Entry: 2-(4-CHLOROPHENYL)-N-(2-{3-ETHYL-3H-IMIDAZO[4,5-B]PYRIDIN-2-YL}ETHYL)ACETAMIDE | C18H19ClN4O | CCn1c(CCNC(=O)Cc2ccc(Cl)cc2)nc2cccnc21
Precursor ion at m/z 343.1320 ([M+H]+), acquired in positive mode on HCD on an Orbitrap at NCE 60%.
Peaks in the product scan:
high [> 30 %]: m/z 146.0712 174.1026
mid [5–30 %]: m/z 162.1026 125.0152 134.0712
